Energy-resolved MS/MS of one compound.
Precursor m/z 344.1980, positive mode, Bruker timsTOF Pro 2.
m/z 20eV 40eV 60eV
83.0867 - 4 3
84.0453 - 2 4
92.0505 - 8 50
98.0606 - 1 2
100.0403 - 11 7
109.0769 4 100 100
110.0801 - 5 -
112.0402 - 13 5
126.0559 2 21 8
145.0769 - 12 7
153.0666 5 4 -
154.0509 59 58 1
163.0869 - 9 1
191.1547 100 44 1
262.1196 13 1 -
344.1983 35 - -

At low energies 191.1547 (C12H19N2+) dominates the spectrum; 109.0769 (C6H9N2+) does so at high energies.
Adduct	[M+H]+
Fragments	262.1196 C13H16N3O3+, 191.1547 C12H19N2+, 154.0509 C7H8NO3+, 145.0769 C9H9N2+, 126.0559 C6H8NO2+, 112.0402 C5H6NO2+, 109.0769 C6H9N2+, 100.0403 C4H6NO2+
Formula	C19H25N3O3
Name	N-cyclohexyl-3-(2,5-dioxopyrrolidin-1-yl)-N-(5-methylpyridin-2-yl)propanamide
Smiles	Cc1ccc(N(C(=O)CCN2C(=O)CCC2=O)C2CCCCC2)nc1
